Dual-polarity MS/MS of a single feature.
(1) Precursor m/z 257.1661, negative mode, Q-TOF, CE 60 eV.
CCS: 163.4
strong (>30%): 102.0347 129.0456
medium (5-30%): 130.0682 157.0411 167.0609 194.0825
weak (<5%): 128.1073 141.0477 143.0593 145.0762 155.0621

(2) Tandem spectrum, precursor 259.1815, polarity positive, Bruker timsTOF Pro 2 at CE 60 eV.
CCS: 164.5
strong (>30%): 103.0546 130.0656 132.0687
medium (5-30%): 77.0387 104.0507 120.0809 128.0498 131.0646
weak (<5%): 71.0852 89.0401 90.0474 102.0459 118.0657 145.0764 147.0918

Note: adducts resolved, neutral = 258.1734 from 257.1661 as [M-H]-, 258.1742 from 259.1815 as [M+H]+.
Which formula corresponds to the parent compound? C16H22N2O. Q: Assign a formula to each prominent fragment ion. from the [M-H]- precursor, 167.0609 C11H7N2-; 157.0411 C9H5N2O-; 145.0762 C9H9N2-; 129.0456 C8H5N2-; 128.1073 C7H14NO-. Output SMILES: CCC(C)(C)CC(=O)Nc1c(C)[nH]c2ccccc12.
